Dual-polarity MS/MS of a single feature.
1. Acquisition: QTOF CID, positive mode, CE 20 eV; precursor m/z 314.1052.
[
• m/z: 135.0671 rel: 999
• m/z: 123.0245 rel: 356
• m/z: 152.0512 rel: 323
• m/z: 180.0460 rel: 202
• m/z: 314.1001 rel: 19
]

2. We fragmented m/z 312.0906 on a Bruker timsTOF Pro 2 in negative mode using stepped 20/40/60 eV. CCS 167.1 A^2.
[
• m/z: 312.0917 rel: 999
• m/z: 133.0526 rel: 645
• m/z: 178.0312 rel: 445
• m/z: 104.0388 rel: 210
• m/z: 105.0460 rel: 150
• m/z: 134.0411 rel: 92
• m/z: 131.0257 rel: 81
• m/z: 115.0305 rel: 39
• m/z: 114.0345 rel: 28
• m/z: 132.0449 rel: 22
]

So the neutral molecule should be 313.0979 from 314.1052 as [M+H]+, 313.0979 from 312.0906 as [M-H]-.
formula	C15H12FN5O2
fragments	from the [M+H]+ precursor, 180.0460 C9H7FNO2+, 152.0512 C8H7FNO+, 123.0245 C7H4FO+
smiles	c1(C(=O)NCC(=O)Nc2ccc3[nH]nnc3c2)cccc(F)c1
